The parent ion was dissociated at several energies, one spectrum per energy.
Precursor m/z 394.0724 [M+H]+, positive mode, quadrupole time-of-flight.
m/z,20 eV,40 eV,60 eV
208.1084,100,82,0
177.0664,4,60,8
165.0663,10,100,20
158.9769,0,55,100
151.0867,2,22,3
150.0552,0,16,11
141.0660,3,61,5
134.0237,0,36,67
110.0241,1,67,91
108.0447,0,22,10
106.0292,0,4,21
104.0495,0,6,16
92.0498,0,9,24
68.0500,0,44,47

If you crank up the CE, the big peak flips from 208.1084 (C10H14N3O2+) to 158.9769 (C7H5Cl2+).
Formula	C18H17Cl2N3O3
Smiles	CNC(=O)c1ncoc1C1C2CC1N(C(=O)Cc1ccc(Cl)cc1Cl)C2
